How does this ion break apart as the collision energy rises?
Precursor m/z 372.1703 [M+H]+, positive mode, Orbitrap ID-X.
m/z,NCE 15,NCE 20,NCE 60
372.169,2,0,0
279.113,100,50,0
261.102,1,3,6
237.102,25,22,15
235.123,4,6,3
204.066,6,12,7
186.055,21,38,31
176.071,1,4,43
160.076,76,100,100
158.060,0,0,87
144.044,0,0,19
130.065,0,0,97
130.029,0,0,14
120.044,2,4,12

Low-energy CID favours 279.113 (C17H15N2O2+), whereas high-energy CID favours 160.076 (C10H10NO+).
Interpreted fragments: 279.113 C17H15N2O2+, 237.102 C15H13N2O+, 186.055 C11H8NO2+, 160.076 C10H10NO+, 158.060 C10H8NO+, 144.044 C9H6NO+, 130.065 C9H8N+, 120.044 C7H6NO+. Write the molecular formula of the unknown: C23H21N3O2. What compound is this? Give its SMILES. CC1(CC(=O)Nc2ccccc2)Nc2ccccc2C(=O)N1c1ccccc1.
